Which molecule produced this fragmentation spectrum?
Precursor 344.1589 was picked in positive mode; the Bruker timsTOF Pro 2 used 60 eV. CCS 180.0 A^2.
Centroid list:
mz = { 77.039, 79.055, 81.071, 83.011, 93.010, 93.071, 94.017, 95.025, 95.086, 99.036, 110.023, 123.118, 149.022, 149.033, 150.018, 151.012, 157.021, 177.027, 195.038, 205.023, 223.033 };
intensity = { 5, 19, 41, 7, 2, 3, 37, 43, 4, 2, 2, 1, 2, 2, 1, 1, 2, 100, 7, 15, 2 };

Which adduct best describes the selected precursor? [M+H]+
Identify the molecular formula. C16H20F3N3O2
Key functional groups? amide, trifluoromethyl
Any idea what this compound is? 1-(propan-2-yl)-2-[6-(2,2,2-trifluoroethoxy)pyridazine-3-carbonyl]-2-azaspiro[3.3]heptane
Please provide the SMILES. CC(C)C1N(C(=O)c2ccc(OCC(F)(F)F)nn2)CC12CCC2
